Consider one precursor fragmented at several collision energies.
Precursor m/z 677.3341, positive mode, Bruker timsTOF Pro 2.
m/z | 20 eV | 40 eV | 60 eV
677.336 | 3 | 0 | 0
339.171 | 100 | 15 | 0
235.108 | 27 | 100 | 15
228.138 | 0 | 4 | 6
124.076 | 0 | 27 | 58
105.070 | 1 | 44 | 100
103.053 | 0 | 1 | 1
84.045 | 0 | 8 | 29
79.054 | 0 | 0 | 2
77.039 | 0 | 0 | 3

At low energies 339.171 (C20H23N2O3+) dominates the spectrum; 105.070 (C8H9+) does so at high energies.
Question: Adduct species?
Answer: [2M+H]+
Question: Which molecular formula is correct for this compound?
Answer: C20H22N2O3
Question: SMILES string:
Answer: Cc1cc(OC(C)c2ccccc2)ccc1NC(=O)C1CCC(=O)N1
